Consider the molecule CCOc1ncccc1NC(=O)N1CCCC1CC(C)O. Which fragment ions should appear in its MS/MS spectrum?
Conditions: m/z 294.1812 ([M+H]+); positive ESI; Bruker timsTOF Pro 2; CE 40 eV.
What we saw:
70.066 18
81.045 3
91.030 2
93.045 5
93.071 2
95.086 17
109.041 6
111.056 18
112.113 18
114.056 22
119.025 9
130.124 15
137.036 100
138.092 3
139.087 2
165.067 3
